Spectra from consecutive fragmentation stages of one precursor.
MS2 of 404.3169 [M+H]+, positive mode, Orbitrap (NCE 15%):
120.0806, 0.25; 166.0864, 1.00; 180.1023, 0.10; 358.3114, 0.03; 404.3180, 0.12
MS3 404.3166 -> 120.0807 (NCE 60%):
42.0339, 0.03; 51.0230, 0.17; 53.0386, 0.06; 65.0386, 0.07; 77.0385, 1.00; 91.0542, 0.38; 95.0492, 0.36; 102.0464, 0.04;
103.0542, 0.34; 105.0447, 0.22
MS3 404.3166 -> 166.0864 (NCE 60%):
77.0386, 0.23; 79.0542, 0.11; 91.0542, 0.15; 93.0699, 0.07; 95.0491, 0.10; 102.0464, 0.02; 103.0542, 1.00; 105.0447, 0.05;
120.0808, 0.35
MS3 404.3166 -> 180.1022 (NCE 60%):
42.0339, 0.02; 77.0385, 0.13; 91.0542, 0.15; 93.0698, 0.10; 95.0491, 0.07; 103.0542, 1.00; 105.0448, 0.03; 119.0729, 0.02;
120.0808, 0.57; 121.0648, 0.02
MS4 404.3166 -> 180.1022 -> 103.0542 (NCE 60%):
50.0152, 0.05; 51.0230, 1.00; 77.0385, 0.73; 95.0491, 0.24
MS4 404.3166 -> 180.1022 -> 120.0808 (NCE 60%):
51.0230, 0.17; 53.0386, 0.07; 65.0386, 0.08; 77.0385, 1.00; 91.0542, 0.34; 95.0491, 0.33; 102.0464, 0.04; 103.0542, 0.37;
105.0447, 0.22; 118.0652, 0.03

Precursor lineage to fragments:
C25H42NO3+ -(C17H32O3)-> C8H10N+
C25H42NO3+ -(C16H30O)-> C9H12NO2+
C25H42NO3+ -(C15H28O)-> C10H14NO2+ -(C2H7NO2)-> C8H7+
C25H42NO3+ -(C15H28O)-> C10H14NO2+ -(C2H4O2)-> C8H10N+
Question: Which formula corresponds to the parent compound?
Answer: C25H41NO3
Question: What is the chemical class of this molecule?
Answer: Amino acids, peptides, and analogues
Question: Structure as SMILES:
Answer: CC(C)CCCCCCCCCCCCC(=O)NC(Cc1ccccc1)C(=O)O
